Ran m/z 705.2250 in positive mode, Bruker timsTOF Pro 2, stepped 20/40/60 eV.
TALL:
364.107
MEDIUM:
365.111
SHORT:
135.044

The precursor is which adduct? [2M+Na]+
Molecular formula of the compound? C18H16FN3O3
Assigned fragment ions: 364.107 C18H16FN3NaO3+, 135.044 C8H7O2+
Diagnostic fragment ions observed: 135.044 = methylenedioxybenzyl or methoxybenzoyl
Structural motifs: amide, methoxy, benzene ring, aryl fluoride
Elucidated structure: COc1ccccc1C(=O)NC(c1noc(C)n1)c1ccccc1F
